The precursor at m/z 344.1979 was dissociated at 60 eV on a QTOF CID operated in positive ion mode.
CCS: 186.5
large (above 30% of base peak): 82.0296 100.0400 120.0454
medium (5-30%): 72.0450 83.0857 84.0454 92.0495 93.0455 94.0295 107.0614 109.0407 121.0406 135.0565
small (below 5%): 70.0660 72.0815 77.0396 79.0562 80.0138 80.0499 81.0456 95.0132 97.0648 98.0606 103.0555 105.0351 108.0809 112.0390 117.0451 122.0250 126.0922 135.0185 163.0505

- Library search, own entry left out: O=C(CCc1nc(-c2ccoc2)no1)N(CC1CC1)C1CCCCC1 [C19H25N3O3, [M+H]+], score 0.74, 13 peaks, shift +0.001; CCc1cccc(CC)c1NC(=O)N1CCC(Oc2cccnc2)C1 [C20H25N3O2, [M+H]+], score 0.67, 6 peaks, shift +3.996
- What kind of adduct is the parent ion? [M+H]+
- Formula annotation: C19H25N3O3
- What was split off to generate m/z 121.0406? C13H21NO2
- Determine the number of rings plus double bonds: 9
- Any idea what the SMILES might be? O=C(CCc1nc(-c2ccco2)no1)N(CC1CC1)C1CCCCC1
